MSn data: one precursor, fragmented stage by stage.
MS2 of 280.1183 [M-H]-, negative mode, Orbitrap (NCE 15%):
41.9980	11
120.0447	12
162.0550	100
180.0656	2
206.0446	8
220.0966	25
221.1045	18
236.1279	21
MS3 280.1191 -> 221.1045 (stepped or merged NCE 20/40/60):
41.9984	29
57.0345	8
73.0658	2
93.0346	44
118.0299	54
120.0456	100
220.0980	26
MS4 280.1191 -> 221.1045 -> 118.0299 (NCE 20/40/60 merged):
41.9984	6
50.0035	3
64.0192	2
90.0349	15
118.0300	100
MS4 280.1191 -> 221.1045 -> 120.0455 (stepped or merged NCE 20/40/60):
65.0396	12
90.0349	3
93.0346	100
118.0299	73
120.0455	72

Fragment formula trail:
C14H18NO5- -(C2H3O2)-> C12H15NO3- -(C5H11O2)-> C7H4NO-
C14H18NO5- -(C2H3O2)-> C12H15NO3- -(C5H9O2)-> C7H6NO-
formula: C14H19NO5
smiles: COc1ccccc1C(NC(=O)OC(C)(C)C)C(=O)O
